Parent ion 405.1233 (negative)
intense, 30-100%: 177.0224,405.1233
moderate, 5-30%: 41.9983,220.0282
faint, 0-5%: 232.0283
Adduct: [M-H]-
Formula: C21H19ClN6O
Precursor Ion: C21H18ClN6O-
Fragments: 220.0282 C10H7ClN3O-, 177.0224 C9H6ClN2-, 41.9983 CNO-
Diagnostic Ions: 41.9983 = cyanate
Smiles: O=C(c1cc(-c2ccc(Cl)cc2)n[nH]1)N1CCCC(c2nnc3ccccn23)C1
Instrument: Orbitrap ID-X, MSn scans merged into one pseudo-MS2
Collision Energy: stepped or merged NCE 20/40/45/60
